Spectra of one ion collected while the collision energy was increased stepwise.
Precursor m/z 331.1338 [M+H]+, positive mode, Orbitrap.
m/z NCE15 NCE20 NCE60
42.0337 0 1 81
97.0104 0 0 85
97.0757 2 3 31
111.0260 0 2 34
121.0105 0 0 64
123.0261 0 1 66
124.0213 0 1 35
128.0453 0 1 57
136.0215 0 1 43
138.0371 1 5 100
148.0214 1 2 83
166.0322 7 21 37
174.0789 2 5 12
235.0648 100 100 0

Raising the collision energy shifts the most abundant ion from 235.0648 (C10H11N4OS+) to 138.0371 (C7H8NS+).
FRAGMENTS	235.0648 C10H11N4OS+, 138.0371 C7H8NS+, 136.0215 C7H6NS+, 124.0213 C6H6NS+, 111.0260 C6H7S+, 97.0757 C5H9N2+, 97.0104 C5H5S+, 42.0337 C2H4N+
FORMULA	C15H18N6OS
SMILES	Cc1cc(C)n(C(CNC(=O)c2cn(C)nn2)c2cccs2)n1
